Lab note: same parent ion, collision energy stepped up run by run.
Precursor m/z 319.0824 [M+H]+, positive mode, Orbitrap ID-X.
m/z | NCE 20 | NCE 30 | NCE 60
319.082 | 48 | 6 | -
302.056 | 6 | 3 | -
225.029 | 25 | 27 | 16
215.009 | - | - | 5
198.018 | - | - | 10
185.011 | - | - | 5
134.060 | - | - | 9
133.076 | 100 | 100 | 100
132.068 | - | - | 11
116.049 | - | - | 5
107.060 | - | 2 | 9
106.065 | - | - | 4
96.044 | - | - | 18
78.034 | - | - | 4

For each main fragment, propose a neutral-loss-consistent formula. 225.029 C10H7F2N2S+; 198.018 C9H6F2NS+; 133.076 C8H9N2+; 132.068 C8H8N2+. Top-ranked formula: C15H12F2N4S. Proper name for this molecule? 4,6-difluoro-N-[1-(pyridin-2-yl)azetidin-3-yl]-1,3-benzothiazol-2-amine. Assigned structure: n1ccccc1N1CC(Nc2nc3c(F)cc(F)cc3s2)C1.
